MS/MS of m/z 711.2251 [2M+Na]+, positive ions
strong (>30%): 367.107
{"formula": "C16H19F3N2OS", "instrument": "Bruker timsTOF Pro 2", "collision_energy": "20/40/60 eV combined", "ccs": "256.3"}
